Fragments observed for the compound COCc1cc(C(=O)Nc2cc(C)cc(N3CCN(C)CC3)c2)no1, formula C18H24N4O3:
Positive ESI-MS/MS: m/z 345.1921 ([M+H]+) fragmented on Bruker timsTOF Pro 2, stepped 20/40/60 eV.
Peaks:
w (0-5%):
148.0999 [C9H12N2+] 159.0563 [C9H7N2O+] 288.1342 [C15H18N3O3+]
m (5-30%):
160.0635 [C9H8N2O+] 175.0873 [C10H11N2O+] 232.1453 [C13H18N3O+]
s (30-100%):
345.1927 [C18H25N4O3+]
